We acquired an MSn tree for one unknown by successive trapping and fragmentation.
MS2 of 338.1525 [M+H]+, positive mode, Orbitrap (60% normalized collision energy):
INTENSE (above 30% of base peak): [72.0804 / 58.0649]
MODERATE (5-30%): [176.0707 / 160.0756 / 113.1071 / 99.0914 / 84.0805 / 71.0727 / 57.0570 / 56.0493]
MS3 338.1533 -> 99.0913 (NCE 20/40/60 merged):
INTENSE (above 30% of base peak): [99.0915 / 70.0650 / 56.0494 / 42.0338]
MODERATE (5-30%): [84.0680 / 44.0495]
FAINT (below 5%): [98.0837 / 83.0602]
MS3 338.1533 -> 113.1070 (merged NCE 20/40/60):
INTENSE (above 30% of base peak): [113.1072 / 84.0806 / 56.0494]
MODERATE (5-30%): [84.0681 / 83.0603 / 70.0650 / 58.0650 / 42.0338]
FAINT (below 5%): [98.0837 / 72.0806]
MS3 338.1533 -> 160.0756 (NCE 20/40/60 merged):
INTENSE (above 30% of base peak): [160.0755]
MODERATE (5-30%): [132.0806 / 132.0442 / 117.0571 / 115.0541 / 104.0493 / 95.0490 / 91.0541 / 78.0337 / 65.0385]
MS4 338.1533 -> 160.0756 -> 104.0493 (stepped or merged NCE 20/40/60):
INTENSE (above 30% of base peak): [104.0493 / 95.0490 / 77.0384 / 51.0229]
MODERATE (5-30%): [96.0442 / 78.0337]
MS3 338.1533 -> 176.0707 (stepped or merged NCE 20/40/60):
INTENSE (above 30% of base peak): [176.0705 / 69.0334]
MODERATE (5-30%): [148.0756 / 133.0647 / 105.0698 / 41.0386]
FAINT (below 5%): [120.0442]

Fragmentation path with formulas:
C16H24N3O3S+ -(C11H13NO3S)-> C5H11N2+
C16H24N3O3S+ -(C10H11NO3S)-> C6H13N2+
C16H24N3O3S+ -(C6H14N2O2S)-> C10H10NO+ -(C3H4O)-> C7H6N+
Q: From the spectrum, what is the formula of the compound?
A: C16H23N3O3S
Q: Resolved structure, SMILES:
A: CCN1CCN(S(=O)(=O)c2ccc(N3CCCC3=O)cc2)CC1
